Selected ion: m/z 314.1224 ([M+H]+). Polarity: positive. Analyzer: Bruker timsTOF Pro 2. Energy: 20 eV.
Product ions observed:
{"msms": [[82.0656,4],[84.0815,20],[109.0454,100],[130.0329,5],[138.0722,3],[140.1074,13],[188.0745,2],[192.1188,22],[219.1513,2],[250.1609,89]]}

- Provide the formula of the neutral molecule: C15H20FNO3S
- Sum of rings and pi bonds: 6
- Which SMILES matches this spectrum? C=CCOC1CCN(S(=O)(=O)Cc2cccc(F)c2)CC1
